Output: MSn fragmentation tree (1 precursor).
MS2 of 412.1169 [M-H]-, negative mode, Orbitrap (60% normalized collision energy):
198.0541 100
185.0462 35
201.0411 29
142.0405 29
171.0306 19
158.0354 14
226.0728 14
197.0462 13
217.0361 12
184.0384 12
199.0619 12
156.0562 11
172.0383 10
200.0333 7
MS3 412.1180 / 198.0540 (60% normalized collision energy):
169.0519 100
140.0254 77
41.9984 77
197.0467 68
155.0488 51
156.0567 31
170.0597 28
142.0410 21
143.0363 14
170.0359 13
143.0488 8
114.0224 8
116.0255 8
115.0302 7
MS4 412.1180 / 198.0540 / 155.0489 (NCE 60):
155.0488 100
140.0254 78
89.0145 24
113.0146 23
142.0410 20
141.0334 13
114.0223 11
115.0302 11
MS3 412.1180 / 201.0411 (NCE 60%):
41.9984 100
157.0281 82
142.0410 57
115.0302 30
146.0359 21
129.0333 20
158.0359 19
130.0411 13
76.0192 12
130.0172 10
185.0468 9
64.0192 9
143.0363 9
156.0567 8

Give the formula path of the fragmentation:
C20H19ClN5O3-, minus C11H14ClNO gives C9H5N4O2-
What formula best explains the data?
C20H20ClN5O3
Tentative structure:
CC(c1ccccc1Cl)N1CCN(c2cc3nc[nH]c(=O)c3cc2[N+](=O)[O-])CC1
